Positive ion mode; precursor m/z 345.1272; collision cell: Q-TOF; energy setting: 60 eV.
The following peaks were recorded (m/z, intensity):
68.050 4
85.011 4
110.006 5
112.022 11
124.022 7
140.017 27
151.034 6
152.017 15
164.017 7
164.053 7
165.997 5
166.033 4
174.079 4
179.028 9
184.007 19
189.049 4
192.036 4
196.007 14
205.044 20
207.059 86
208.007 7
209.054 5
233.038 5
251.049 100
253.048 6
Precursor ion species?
[M+H]+
Formula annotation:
C18H20N2O3S
Report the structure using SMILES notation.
Cc1c(C(=O)OCC2CC=CCC2)sc2nc3n(c(=O)c12)CCC3
